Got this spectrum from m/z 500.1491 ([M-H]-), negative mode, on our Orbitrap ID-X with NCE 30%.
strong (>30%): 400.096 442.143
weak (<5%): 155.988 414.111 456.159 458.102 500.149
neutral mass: 501.1570
formula: C24H27N3O7S
fragments: 442.143 C22H24N3O5S-; 400.096 C19H18N3O5S-
smiles: CC(C)Oc1ccc(S(=O)(=O)N2CCN(c3ccc(-c4ncco4)c(OCC(=O)O)c3)CC2)cc1
name: Asapiprant
